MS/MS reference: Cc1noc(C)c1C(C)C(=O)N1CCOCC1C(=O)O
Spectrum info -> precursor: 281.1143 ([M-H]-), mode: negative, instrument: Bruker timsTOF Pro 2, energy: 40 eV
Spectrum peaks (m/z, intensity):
MAJOR, > 30 %: m/z 83.051
MODERATE, 5–30 %: m/z 130.052; 168.066
MINOR, ≤ 5 %: m/z 109.030
CCS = 163.5
